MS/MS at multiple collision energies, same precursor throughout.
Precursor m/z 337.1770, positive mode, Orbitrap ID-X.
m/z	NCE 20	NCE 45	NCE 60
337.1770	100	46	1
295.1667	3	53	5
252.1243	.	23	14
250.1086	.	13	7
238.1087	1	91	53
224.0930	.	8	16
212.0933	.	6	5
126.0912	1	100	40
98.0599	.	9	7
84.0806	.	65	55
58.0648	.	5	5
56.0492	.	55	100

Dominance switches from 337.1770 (C18H21N6O+) to 56.0492 (C3H6N+) across the collision energy range.
- What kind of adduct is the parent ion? [M+H]+
- Which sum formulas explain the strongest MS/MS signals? 295.1667 C16H19N6+; 252.1243 C14H14N5+; 250.1086 C14H12N5+; 238.1087 C13H12N5+; 224.0930 C12H10N5+; 126.0912 C7H12NO+; 84.0806 C5H10N+; 56.0492 C3H6N+
- Which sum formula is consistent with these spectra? C18H20N6O
- Elucidated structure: CC(=O)N1CCCN(c2cc(-c3ccccc3)nc3ncnn23)CC1
